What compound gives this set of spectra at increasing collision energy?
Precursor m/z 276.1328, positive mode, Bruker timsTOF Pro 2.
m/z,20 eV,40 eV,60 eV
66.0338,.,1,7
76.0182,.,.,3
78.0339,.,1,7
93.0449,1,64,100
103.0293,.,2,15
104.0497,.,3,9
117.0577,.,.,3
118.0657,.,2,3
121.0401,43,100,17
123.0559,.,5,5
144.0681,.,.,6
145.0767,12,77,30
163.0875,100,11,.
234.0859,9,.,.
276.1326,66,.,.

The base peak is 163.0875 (C9H11N2O+) when the collision energy is low and 93.0449 (C5H5N2+) when it is high.
Which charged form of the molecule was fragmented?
[M+H]+
What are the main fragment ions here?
163.0875 C9H11N2O+, 121.0401 C6H5N2O+, 103.0293 C6H3N2+, 93.0449 C5H5N2+
Which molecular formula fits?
C12H16F3N3O
Propose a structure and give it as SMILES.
CC(C)Nc1ncccc1C(=O)N(C)CC(F)(F)F
Record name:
N-methyl-2-[(propan-2-yl)amino]-N-(2,2,2-trifluoroethyl)pyridine-3-carboxamide
